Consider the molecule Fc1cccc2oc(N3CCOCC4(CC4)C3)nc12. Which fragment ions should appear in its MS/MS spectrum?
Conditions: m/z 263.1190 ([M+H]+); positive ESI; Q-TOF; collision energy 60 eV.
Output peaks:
75.024 8
83.030 100
90.035 10
95.030 13
97.038 9
98.041 33
106.029 28
109.033 24 <C6H4FN+>
109.045 24 <C7H6F+>
110.041 8 <C6H5FN+>
111.025 21
123.037 11 <C6H4FN2+>
124.056 7
132.045 8
135.048 13
137.028 13 <C7H4FNO+>
138.035 8 <C7H5FNO+>
153.047 39 <C7H6FN2O+>
